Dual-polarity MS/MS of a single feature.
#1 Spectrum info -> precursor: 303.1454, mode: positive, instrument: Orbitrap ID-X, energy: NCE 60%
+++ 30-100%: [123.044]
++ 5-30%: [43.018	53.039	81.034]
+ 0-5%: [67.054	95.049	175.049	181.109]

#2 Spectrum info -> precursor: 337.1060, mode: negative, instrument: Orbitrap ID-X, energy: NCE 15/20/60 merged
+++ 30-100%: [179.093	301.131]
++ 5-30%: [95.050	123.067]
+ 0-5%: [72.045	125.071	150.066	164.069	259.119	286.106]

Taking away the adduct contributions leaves 302.1381 from 303.1454 as [M+H]+; 302.1366 from 337.1060 as [M+Cl]-.
- What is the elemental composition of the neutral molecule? C15H18N4O3
- Note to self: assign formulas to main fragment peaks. from the [M+Cl]- precursor, 179.093 C8H11N4O-, 123.067 C5H7N4-, 95.050 C6H7O-
- Connectivity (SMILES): Cc1cc(C(=O)Nc2nn(C)c3c2CC(C)C(=O)N3)c(C)o1
